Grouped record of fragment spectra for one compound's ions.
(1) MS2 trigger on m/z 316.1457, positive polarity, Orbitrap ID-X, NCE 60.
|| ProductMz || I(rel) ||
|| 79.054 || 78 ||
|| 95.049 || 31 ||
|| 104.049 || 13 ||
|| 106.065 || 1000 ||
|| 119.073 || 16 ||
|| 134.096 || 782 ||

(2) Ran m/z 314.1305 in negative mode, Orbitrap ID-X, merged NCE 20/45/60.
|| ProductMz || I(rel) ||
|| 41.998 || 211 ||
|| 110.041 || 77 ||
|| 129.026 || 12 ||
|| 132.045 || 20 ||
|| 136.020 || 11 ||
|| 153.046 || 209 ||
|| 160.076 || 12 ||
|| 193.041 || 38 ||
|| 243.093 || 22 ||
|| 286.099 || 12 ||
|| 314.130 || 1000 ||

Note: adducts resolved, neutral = 315.1384 from 316.1457 as [M+H]+, 315.1378 from 314.1305 as [M-H]-.
{"formula": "C17H18FN3O2", "fragments": "from the [M-H]- precursor, 110.041 C6H5FN-; 41.998 CNO-", "smiles": "CCN(CC(=O)Nc1ccc(F)c(C(N)=O)c1)c1ccccc1"}
